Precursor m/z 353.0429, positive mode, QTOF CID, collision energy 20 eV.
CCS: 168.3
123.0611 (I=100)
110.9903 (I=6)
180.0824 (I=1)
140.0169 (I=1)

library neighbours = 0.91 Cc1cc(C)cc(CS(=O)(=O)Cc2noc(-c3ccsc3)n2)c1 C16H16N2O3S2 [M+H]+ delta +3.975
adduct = [M+H]+
formula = C15H13FN2O3S2
groups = sulfone, benzene ring, thiophene, aryl fluoride
smiles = Cc1cc(F)ccc1CS(=O)(=O)Cc1noc(-c2ccsc2)n1
